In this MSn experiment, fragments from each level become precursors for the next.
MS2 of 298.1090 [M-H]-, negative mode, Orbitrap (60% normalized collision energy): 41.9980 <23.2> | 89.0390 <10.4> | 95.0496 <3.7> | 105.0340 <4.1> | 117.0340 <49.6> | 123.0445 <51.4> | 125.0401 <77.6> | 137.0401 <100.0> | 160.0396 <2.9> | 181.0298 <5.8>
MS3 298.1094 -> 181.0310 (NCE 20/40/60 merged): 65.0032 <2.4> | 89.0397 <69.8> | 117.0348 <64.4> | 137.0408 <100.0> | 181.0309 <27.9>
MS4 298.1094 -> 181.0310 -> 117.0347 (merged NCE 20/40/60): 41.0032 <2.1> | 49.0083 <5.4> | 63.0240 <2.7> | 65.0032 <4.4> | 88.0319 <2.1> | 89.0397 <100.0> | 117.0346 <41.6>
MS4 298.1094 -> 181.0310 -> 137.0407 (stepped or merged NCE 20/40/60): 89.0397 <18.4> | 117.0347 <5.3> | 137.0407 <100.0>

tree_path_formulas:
C14H17FNO5- -(C5H11NO2)-> C9H6FO3- -(CHFO2)-> C8H5O-
C14H17FNO5- -(C5H11NO2)-> C9H6FO3- -(CO2)-> C8H6FO-
What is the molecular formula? C14H18FNO5. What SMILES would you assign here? CC(C)(C)OC(=O)NC(Cc1ccc(O)c(F)c1)C(=O)O. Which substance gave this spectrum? N-Boc-3-Fluoro-L-tyrosine.
